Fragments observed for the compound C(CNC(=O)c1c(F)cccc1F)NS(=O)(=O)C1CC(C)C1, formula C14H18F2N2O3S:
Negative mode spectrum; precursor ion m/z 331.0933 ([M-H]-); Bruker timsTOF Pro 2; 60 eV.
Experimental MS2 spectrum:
- Intermediate [5-30%]: 113.020 [C6H3F2-] 73.009 [C6H-]
- Dominant [above 30% of base peak]: 93.015 [C6H2F-]
Collision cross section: 175.5
